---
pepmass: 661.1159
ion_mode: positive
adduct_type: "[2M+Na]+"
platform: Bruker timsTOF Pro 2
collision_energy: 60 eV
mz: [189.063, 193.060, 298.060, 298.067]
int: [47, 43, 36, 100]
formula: C14H13N3O4S
groups: methoxy; pyridine; thiophene
smiles: COc1ccnc(Cn2nc(-c3cccs3)oc2=O)c1OC
